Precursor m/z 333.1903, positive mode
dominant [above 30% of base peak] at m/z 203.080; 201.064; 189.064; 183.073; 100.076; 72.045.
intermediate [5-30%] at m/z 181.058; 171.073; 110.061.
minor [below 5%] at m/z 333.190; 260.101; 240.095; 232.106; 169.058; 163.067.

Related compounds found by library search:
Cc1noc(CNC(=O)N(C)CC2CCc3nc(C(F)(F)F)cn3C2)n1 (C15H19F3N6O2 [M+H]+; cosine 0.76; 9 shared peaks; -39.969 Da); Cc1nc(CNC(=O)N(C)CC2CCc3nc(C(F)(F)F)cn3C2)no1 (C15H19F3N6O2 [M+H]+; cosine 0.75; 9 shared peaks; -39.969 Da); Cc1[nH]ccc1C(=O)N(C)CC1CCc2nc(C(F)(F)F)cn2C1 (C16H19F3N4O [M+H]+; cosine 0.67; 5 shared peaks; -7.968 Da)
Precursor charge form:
[M+H]+
Neutral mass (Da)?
332.1824
What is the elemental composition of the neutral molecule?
C15H23F3N4O
Determine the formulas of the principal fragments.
203.080 C9H10F3N2+; 201.064 C9H8F3N2+; 189.064 C8H8F3N2+; 183.073 C9H9F2N2+; 171.073 C8H9F2N2+; 110.061 C6H8NO+; 100.076 C5H10NO+; 72.045 C3H6NO+
Moieties:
urea; imidazole; trifluoromethyl
Top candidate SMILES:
CCN(CC)C(=O)N(C)CC1CCc2nc(C(F)(F)F)cn2C1
Which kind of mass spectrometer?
Bruker timsTOF Pro 2
Collision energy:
40 eV
Collision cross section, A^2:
173.7
